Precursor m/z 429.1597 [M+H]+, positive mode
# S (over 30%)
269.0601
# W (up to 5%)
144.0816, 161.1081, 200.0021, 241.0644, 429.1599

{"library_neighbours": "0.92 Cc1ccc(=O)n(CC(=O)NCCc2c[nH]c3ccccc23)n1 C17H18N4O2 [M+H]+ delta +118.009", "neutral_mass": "428.1518", "formula": "C21H24N4O4S", "fragments": "161.1081 C10H13N2+, 144.0816 C10H10N+", "smiles": "C1CCCN1S(=O)(=O)c1ccc(=O)n(CC(=O)NCCc2c[nH]c3ccccc23)c1", "instrument": "Bruker timsTOF Pro 2", "collision_energy": "20 eV", "ccs": "191.8"}
